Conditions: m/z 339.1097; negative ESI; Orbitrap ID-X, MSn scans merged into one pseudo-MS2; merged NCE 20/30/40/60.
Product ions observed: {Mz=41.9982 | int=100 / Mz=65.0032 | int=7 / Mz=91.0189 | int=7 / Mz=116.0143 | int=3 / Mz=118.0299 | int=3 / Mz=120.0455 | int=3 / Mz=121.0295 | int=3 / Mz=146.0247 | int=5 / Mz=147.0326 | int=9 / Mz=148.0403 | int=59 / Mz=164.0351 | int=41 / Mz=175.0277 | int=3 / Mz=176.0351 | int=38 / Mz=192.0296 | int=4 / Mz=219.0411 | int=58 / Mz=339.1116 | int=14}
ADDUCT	[M-H]-
FORMULA	C17H16N4O4
PRECURSOR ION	C17H15N4O4-
DIAGNOSTIC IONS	41.9982 = cyanate
SMILES	c1cc2c(cc1C(=O)NCc1nc(-c3cccn3CC)no1)OCO2
